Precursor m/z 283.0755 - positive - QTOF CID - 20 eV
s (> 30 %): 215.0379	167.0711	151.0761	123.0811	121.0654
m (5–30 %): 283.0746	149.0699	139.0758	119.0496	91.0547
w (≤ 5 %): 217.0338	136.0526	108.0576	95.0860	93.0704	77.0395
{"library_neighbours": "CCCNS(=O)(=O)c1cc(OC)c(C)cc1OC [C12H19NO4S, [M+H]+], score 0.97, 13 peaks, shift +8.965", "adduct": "[M+H]+", "neutral_mass": "282.0674", "candidate_formulas": "C12H14N2O4S (+2.8 ppm), C13H7FN6O (+6.0 ppm), C13H15FN2S2 (+7.6 ppm); 43 CHNOPSFCl formulas within 10 ppm", "formula": "C12H14N2O4S", "fragments": "215.0379 C9H11O4S+; 151.0761 C9H11O2+; 123.0811 C8H11O+; 121.0654 C8H9O+; 91.0547 C7H7+", "smiles": "COc1cc(S(=O)(=O)n2ccnc2)c(OC)cc1C"}
